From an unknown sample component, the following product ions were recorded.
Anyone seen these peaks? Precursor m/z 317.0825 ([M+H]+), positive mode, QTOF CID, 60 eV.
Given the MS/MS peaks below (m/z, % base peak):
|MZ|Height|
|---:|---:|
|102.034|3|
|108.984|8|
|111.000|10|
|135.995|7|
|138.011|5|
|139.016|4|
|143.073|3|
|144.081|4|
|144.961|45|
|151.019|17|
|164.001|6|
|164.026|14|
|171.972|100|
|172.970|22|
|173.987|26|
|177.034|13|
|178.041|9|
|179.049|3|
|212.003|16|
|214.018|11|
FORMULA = C14H18Cl2N2O2
SMILES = CC(C)(O)C(=O)NC1CCN(c2ccc(Cl)cc2Cl)C1
